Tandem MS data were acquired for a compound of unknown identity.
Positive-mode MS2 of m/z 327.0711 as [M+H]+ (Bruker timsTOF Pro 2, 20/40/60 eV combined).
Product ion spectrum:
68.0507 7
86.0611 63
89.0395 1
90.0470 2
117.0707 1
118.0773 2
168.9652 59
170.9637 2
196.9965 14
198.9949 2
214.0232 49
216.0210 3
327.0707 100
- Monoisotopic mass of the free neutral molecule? 326.0630
- State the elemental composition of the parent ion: C14H20BrN2O2+
- Annotate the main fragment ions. 214.0232 C9H13BrN+, 196.9965 C9H10Br+, 168.9652 C7H6Br+, 86.0611 C4H8NO+, 68.0507 C4H6N+
- m/z 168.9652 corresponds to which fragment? C7H6Br+
- Precursor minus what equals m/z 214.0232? C5H7NO2
- Formula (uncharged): C14H19BrN2O2
- IHD? 6
- functional_groups: amide, alcohol, secondary amine, benzene ring, pyrrolidine, aryl bromide
- Structure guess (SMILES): CC(Cc1ccccc1Br)NC(=O)C1CC(O)CN1
